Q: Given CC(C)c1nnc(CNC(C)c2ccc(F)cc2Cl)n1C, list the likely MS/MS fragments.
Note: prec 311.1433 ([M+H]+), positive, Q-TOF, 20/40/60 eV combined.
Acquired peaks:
major: 126.1030, 155.1295 | moderate: 101.0390, 110.0717, 111.0795, 138.1031, 157.0218, 311.1440
Ion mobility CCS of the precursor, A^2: 166.9
